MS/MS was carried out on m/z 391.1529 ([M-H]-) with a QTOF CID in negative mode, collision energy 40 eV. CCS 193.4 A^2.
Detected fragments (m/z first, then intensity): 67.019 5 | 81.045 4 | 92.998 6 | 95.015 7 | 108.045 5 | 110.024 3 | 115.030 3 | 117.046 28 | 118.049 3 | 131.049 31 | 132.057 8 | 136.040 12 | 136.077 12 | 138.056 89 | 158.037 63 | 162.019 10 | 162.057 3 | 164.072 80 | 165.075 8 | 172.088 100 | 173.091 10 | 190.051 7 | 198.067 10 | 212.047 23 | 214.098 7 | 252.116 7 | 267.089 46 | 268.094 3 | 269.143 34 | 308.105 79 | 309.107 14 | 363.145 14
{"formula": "C20H20N6O3", "smiles": "O=C(Nc1cccc(-c2nnnn2C2CC2)c1)C1CCCN1C(=O)c1ccco1"}
